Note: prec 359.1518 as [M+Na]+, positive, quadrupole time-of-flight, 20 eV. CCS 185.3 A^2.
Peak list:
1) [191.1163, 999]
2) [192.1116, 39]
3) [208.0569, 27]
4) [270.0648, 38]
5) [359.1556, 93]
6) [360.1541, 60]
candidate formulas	C16H24N4O2S (+1.7 ppm), C14H26FN2O4P (+3.4 ppm), C13H28N4O2S2 (-8.3 ppm); 43 CHNOPSFCl formulas within 10 ppm
formula	C16H24N4O2S
fragments	192.1116 C8H15N3NaO+, 191.1163 C9H16N2NaO+
rdbe	7
groups	amide; urea; thiazole
smiles	CCCc1csc(NC(=O)N2CCCN(C(=O)C3CC3)CC2)n1
